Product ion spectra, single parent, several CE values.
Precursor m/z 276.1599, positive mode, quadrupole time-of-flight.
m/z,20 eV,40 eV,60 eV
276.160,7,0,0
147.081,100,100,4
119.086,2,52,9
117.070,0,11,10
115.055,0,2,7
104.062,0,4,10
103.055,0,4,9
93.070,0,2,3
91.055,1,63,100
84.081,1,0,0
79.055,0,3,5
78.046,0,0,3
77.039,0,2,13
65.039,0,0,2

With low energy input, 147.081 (C10H11O+) is the prominent product ion; with high energy input, 91.055 (C7H7+) is.
adduct: [M+H]+
fragments: 147.081 C10H11O+; 119.086 C9H11+; 117.070 C9H9+; 104.062 C8H8+; 91.055 C7H7+; 77.039 C6H5+
formula: C16H21NO3
smiles: C(C)(C)c1cccc(C(=O)NC(CC2CC2)C(=O)O)c1
name: 3-cyclopropyl-2-{[3-(propan-2-yl)phenyl]formamido}propanoic acid
